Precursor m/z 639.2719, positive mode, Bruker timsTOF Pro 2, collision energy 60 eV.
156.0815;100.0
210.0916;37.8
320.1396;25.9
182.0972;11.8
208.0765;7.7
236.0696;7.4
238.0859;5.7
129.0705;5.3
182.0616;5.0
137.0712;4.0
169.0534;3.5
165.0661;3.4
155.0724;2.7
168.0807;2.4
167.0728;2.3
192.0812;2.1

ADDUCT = [2M+H]+
FORMULA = C19H17N3O2
FRAGMENTS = 320.1396 C19H18N3O2+; 210.0916 C14H12NO+; 208.0765 C14H10NO+; 182.0972 C13H12N+; 182.0616 C12H8NO+; 156.0815 C11H10N+; 137.0712 C7H9N2O+; 129.0705 C10H9+
SMILES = O=C1CC(c2nc(C3CC3)no2)CN1c1cccc2ccccc12
